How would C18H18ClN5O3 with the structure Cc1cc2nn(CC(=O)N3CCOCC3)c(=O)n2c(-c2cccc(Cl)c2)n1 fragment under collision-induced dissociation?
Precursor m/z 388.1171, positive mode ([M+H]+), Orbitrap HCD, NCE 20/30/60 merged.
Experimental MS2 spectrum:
70.0286 22 C3H4NO+
138.0105 23
141.0658 100
162.0104 13
169.0608 62
203.0370 54
246.0428 63
258.0427 51 C13H9ClN3O+
273.0537 33 C13H10ClN4O+
317.1162 23
345.1111 29
388.1172 46 C18H19ClN5O3+
